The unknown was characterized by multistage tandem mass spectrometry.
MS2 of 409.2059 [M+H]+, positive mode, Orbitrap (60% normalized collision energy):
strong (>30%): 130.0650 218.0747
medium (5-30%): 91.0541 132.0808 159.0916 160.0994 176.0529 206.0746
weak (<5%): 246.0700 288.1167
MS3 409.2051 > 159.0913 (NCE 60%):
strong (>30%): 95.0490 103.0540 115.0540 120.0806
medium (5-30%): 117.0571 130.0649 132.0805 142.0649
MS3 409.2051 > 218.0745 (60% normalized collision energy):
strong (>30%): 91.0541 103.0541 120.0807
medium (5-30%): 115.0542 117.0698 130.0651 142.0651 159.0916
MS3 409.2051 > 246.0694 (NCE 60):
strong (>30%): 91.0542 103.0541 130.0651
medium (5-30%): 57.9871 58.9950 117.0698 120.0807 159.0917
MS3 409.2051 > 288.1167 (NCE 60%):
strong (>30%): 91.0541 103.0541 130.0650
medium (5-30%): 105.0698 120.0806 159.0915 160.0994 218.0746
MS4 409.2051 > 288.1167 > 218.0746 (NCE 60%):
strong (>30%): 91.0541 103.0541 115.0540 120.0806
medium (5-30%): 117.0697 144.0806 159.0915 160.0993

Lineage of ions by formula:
C23H29N4OS+ -(C12H17NO)-> C11H12N3S+
C23H29N4OS+ -(C11H17N)-> C12H12N3OS+
C23H29N4OS+ -(C8H11N)-> C15H18N3OS+ -(C4H6O)-> C11H12N3S+
Q: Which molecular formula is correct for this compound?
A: C23H28N4OS
Q: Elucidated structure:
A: CCCn1c(CCc2ccccc2)nnc1SCC(=O)Nc1c(C)cccc1C
